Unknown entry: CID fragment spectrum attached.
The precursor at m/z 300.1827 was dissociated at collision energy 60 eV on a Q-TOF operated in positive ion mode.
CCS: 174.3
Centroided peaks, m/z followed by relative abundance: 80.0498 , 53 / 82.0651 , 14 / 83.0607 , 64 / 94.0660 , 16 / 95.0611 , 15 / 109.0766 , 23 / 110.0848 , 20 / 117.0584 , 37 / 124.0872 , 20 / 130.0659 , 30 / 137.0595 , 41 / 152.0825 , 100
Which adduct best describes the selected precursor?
[M+H]+
Deduce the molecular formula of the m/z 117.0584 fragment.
C8H7N+
What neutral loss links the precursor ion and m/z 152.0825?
C9H12N2
Formula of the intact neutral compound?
C16H21N5O
Hydrogen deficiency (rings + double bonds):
9
Groups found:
urea, pyridine, pyrrolidine, pyrazole
2D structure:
Cc1nn(C)c(C)c1NC(=O)N1CCCC1c1cccnc1
